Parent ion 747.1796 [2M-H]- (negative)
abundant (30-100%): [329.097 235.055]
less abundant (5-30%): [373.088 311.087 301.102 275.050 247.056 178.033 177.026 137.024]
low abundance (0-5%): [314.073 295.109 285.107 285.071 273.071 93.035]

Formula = C18H18N2O5S
Fragments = 178.033 C9H8NOS-, 137.024 C7H5O3-, 93.035 C6H5O-
Smiles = Cc1oc(CN(C)C(=O)c2ccc3c(c2)NC(=O)C(C)S3)cc1C(=O)O
Instrument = Bruker timsTOF Pro 2
Collision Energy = 60 eV
Ccs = 273.9
